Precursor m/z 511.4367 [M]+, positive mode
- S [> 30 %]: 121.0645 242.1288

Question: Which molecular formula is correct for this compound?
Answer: C32H55N4O+
Question: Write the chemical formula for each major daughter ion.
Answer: 242.1288 C14H16N3O+, 121.0645 C8H9O+
Question: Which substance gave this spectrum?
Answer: thonzonium
Question: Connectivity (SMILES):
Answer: CCCCCCCCCCCCCCCC[N+](C)(C)CCN(Cc1ccc(OC)cc1)c1ncccn1
Question: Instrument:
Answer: Orbitrap ID-X
Question: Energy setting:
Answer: NCE 30%
